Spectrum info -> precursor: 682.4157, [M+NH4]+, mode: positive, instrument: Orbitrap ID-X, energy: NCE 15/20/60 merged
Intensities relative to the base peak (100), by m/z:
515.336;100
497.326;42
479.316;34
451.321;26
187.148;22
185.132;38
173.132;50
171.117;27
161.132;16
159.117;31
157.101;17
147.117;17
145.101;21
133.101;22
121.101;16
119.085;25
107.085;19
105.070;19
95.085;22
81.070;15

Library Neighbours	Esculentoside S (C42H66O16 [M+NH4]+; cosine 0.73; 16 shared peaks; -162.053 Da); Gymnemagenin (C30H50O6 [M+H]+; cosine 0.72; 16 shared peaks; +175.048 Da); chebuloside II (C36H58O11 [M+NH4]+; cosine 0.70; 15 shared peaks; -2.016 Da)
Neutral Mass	664.3823
Formula	C36H56O11
Fragments	515.336 C31H47O6+; 497.326 C31H45O5+; 479.316 C31H43O4+; 185.132 C14H17+; 173.132 C13H17+
Class	Triterpenoids
Np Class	Terpenoids / Triterpenoids
Smiles	COC(=O)C1(C)CCC2(C(=O)O)CCC3(C)C(=CCC4C5(C)CC(O)C(OC6OCC(O)C(O)C6O)C(C)(CO)C5CCC43C)C2C1
Name	Esculentoside B
Main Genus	Phytolacca
